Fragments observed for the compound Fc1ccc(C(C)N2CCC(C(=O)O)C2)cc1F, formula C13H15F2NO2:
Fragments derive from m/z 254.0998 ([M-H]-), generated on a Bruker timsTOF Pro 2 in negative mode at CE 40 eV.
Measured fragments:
#MZ	int
113.0207	100
93.0140	24
166.0457	21
73.0082	6
93.0181	4
Ion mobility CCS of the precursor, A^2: 161.1
